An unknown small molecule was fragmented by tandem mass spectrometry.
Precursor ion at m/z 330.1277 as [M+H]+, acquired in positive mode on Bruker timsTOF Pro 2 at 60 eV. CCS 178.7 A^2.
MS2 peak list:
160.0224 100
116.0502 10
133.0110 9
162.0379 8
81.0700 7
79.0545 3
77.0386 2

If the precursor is [M+H]+, then M = 330.1277 - 1.0073 = 329.1204 Da.
Of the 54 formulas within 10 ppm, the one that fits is C17H19N3O2S (+1.9 ppm, RDBE 10).
Fragment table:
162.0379 C9H8NS+, loss of C8H12N2O2
160.0224 C9H6NS+, loss of C8H14N2O2
81.0700 C6H9+, loss of C11H11N3O2S
79.0545 C6H7+, loss of C11H13N3O2S
Pretty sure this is CC1CCC(C(N)=O)CN1C(=O)c1cnc(-c2ccccc2)s1 - formula checks out as C17H19N3O2S.
